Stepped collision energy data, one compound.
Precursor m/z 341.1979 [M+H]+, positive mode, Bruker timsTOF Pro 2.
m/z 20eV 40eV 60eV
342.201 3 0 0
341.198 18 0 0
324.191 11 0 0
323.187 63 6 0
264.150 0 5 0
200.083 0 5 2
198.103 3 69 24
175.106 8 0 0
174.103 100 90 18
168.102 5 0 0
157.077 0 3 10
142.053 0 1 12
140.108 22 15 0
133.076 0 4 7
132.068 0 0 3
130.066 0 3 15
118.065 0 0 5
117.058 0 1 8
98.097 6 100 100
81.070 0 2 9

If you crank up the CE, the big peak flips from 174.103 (C10H12N3+) to 98.097 (C6H12N+).
Fragments: 323.187 C19H23N4O+, 198.103 C12H12N3+, 174.103 C10H12N3+, 157.077 C10H9N2+, 142.053 C9H6N2+, 140.108 C8H14NO+, 98.097 C6H12N+
Formula: C19H24N4O2
Name: 1-acetamido-N-(5-methyl-1-phenyl-1H-pyrazol-3-yl)cyclohexane-1-carboxamide
Smiles: c1ccccc1-n1nc(NC(=O)C2(NC(C)=O)CCCCC2)cc1C
